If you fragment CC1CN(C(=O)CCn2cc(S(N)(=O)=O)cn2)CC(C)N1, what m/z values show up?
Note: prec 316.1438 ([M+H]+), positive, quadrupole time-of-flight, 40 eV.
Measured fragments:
# tall, > 30 %
112.0765 [C6H10NO+],115.1237 [C6H15N2+],152.1077 [C9H14NO+],169.1348 [C9H17N2O+]
# medium, 5–30 %
98.0971 [C6H12N+],112.1001 [C6H12N2+],113.1077 [C6H13N2+],114.9967 [C3H3N2OS+]
Collision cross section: 162.1
